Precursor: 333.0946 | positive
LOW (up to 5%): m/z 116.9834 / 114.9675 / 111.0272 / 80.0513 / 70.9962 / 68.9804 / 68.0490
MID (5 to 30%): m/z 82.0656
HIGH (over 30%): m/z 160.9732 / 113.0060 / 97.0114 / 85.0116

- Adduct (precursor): [M+H]+
- What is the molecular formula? C13H20N2O4S2
- Identify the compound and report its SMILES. Cc1ccsc1S(=O)(=O)N1CCC(N(C)CC(=O)O)CC1
- Instrument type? Bruker timsTOF Pro 2
- Energy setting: 60 eV
- CCS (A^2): 170.3
